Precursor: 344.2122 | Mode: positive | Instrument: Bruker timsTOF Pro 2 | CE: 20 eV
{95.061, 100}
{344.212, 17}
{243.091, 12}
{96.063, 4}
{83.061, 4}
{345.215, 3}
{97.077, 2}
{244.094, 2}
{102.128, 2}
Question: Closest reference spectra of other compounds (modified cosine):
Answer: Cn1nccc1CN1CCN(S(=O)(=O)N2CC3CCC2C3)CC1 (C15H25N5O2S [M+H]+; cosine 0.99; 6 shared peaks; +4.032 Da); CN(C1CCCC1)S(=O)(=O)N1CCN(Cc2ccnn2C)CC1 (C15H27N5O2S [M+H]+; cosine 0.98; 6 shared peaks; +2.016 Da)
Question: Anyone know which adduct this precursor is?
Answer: [M+H]+
Question: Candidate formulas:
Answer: C15H29N5O2S (+2.1 ppm), C16H30N3O3P (+7.1 ppm), C20H29N3S (-9.6 ppm); 26 CHNOPSFCl formulas within 10 ppm
Question: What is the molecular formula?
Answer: C15H29N5O2S
Question: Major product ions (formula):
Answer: 243.091 C9H15N4O2S+; 95.061 C5H7N2+; 83.061 C4H7N2+
Question: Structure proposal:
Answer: CCCN(CCC)S(=O)(=O)N1CCN(Cc2ccnn2C)CC1
